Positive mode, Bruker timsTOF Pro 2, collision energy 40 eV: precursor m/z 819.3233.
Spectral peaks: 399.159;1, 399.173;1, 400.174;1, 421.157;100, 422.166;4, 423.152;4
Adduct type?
[2M+Na]+
Neutral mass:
398.1664
What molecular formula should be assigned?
C22H26N2O3S
